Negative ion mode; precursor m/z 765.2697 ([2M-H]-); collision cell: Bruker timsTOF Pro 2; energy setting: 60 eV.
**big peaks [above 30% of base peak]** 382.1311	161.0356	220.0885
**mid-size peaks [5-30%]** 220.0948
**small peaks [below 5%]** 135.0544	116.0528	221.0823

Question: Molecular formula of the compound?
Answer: C22H17N5O2
Question: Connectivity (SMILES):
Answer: NC(=O)c1ccc(NC(=O)c2cn(-c3ccccc3)nc2-c2cccnc2)cc1
